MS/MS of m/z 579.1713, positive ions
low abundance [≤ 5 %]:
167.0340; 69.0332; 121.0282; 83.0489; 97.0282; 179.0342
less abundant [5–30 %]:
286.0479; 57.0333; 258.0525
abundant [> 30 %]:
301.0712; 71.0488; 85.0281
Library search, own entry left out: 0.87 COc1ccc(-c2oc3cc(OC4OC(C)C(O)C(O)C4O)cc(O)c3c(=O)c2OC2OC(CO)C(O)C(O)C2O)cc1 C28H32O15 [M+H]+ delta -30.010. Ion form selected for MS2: [M+H]+. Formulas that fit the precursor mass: C35H25F3N2OS (+0.1 ppm), C27H30O14 (+0.8 ppm), C40H22N2O3 (+1.7 ppm), C26H34ClF3N2O3S2 (-1.9 ppm), C14H31F4N8O8PS (-3.3 ppm); 397 CHNOPSFCl formulas within 5 ppm. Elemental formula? C27H30O14. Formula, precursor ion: C27H31O14+. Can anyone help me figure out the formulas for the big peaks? 301.0712 C16H13O6+, 286.0479 C15H10O6+, 258.0525 C14H10O5+, 167.0340 C8H7O4+, 85.0281 C4H5O2+, 71.0488 C4H7O+, 69.0332 C4H5O+, 57.0333 C3H5O+. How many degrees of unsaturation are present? 13. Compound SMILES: c1cc(-c2oc3cc(OC)cc(O)c3c(=O)c2OC2OC(CO)C(O)C2OC2OC(C)C(O)C(O)C2O)ccc1O. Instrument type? Orbitrap ID-X. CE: NCE 60.
